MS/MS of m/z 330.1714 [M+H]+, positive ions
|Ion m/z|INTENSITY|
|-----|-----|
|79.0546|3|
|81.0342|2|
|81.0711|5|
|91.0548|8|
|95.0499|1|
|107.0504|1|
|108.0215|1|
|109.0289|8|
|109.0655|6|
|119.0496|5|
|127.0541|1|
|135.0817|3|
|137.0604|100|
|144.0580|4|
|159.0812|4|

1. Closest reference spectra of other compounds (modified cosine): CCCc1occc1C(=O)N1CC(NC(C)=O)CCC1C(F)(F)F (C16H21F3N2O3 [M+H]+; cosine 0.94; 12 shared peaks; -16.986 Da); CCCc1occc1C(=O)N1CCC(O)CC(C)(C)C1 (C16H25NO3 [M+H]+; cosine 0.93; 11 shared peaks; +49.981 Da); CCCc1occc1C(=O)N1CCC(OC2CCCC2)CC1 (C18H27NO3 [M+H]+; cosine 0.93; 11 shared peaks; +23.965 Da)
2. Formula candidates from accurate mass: C19H23NO4 (+4.3 ppm), C11H27N3O6S (+6.3 ppm), C20H24FNS (+8.4 ppm); 35 CHNOPSFCl formulas within 10 ppm
3. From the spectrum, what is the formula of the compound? C19H23NO4
4. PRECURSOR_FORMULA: C19H24NO4+
5. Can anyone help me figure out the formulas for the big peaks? 159.0812 C11H11O+; 144.0580 C10H8O+; 137.0604 C8H9O2+; 119.0496 C8H7O+; 109.0655 C7H9O+; 109.0289 C6H5O2+; 91.0548 C7H7+; 81.0711 C6H9+
6. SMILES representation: CCCc1occc1C(=O)N1CC(O)CC1c1cccc(OC)c1
7. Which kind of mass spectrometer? Bruker timsTOF Pro 2
8. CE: 40 eV
